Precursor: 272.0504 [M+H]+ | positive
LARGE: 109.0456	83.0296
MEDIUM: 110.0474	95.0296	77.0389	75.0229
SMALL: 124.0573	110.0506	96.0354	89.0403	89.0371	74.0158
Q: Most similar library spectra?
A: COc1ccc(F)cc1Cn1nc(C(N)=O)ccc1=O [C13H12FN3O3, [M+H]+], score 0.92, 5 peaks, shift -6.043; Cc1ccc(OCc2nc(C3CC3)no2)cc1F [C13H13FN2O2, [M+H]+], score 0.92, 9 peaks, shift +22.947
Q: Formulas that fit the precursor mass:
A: C10H10FN3O3S (+1.6 ppm), C15H7F2NO2 (-5.0 ppm), C7H8F3N3O5 (+5.6 ppm), C8H10ClN7S (+9.0 ppm); 35 CHNOPSFCl formulas within 10 ppm
Q: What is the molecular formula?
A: C10H10FN3O3S
Q: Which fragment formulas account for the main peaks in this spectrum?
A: 109.0456 C7H6F+; 95.0296 C6H4F+; 77.0389 C6H5+
Q: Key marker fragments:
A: 109.0456 = fluorobenzyl, 77.0389 = phenyl
Q: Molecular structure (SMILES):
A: Cc1nc(NS(=O)(=O)Cc2cccc(F)c2)no1
Q: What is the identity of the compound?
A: 1-(3-fluorophenyl)-N-(5-methyl-1,2,4-oxadiazol-3-yl)methanesulfonamide
Q: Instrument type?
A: Bruker timsTOF Pro 2
Q: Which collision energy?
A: 60 eV
Q: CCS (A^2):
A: 149.2
